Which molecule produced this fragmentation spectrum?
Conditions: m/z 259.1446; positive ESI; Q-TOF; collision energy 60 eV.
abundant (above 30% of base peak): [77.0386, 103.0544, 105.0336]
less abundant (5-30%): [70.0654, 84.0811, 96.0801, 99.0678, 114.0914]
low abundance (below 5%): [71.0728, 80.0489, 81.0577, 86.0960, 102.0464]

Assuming [M+H]+, subtracting the adduct gives 259.1446 - 1.0073 = 258.1373 Da for the neutral.
The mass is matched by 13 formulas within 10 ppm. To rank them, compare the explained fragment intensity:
C15H18N2O2 +1.9 ppm, 97%
C8H15FN8O +7.9 ppm, 97%
C8H18N8S -0.7 ppm, 73%
C6H20FN6O2P +1.5 ppm, 69%
Coverage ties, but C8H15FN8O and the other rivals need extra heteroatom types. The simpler C15H18N2O2 is right (+1.9 ppm; RDBE 8).
Interpretation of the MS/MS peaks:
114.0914 C6H12NO+, loss of C9H7NO
99.0678 C5H9NO+, loss of C10H10NO
96.0801 C6H10N+, loss of C9H9NO2
84.0811 C5H10N+, loss of C10H9NO2
77.0386 C6H5+, loss of C9H14N2O2; phenyl
71.0728 C4H9N+, loss of C11H10NO2
70.0654 C4H8N+, loss of C11H11NO2
Annotated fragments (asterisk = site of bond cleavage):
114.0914 *CN1CCOC(C)C1
99.0678 *N1CCOC(C)C1
77.0386 *c1ccccc1
These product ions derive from CC1CN(Cc2ncc(-c3ccccc3)o2)CCO1, molecular formula C15H18N2O2.
